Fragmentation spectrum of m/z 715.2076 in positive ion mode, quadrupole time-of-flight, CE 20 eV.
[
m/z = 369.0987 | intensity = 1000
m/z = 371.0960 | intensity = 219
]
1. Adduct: [2M+Na]+
2. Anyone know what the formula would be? C18H19ClN2O3
3. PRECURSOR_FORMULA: C36H38Cl2N4NaO6+
